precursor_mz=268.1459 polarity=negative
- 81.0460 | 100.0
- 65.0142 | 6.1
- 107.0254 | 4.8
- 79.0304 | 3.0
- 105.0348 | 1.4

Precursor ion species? [M-H]-
Based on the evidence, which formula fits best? C16H19N3O
Peak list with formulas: 107.0254 C5H3N2O-; 81.0460 C4H5N2-; 65.0142 C3HN2-
SMILES: CC1Cc2ccc(C)cc2C1NC(=O)Cc1ccn[nH]1
Assigned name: N-(2,6-dimethyl-2,3-dihydro-1H-inden-1-yl)-2-(1H-pyrazol-5-yl)acetamide
Instrument: Bruker timsTOF Pro 2
CE: 60 eV
Collision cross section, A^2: 168.4
